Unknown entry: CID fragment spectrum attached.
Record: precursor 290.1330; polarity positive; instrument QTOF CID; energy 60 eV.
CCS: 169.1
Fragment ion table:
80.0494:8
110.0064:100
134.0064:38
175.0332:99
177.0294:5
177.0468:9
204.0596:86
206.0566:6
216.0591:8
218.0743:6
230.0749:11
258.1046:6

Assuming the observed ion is [M+H]+, M is 290.1330 - 1.0073 = 289.1257 Da.
Of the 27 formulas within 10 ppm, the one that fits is C15H19N3OS (+2.9 ppm, RDBE 8).
Sub-formulas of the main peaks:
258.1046 C14H16N3S+, loss of methanol (CH4O)
230.0749 C12H12N3S+, loss of C3H8O
218.0743 C11H12N3S+, loss of C4H8O
216.0591 C11H10N3S+, loss of C4H10O
204.0596 C10H10N3S+, loss of C5H10O
177.0468 C9H9N2S+, loss of C6H11NO
175.0332 C9H7N2S+, loss of C6H13NO
80.0494 C5H6N+, loss of C10H14N2OS
Candidate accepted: COC1CCN(c2cc(C)nc(-c3cccs3)n2)CC1, C15H19N3OS.
